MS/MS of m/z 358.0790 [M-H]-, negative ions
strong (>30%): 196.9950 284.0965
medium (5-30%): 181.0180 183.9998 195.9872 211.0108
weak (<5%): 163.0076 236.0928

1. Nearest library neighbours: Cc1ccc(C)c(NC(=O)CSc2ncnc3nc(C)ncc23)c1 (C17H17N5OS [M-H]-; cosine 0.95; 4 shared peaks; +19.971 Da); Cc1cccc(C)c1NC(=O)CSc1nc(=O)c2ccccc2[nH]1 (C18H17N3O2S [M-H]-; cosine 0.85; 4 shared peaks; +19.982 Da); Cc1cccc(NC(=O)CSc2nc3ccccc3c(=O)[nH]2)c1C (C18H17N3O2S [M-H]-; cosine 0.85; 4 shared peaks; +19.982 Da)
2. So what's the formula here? C16H17N5OS2
3. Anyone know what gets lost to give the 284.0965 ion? C2H2OS
4. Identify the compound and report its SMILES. CSc1nc(N)nc(SCC(=O)Nc2c(C)cccc2C)c1C#N
5. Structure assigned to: 2-{[2-amino-5-cyano-6-(methylsulfanyl)-4-pyrimidinyl]sulfanyl}-N-(2,6-dimethylphenyl)acetamide
6. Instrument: Orbitrap ID-X
7. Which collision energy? 30% (normalized)
